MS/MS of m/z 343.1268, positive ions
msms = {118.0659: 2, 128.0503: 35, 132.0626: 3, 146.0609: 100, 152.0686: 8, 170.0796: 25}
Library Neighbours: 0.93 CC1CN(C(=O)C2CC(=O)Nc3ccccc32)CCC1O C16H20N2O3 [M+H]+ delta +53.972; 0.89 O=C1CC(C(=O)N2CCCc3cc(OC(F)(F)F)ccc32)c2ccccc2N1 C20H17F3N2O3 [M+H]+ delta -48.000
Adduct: [M+H]+
Formula: C16H17F3N2O3
Groups: amide, lactam, alcohol, benzene ring, piperidine, trifluoromethyl
Smiles: O=C1CC(C(=O)N2CCC(O)(C(F)(F)F)CC2)c2ccccc2N1
Instrument: Bruker timsTOF Pro 2
Collision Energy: 40 eV
Ccs: 172.8
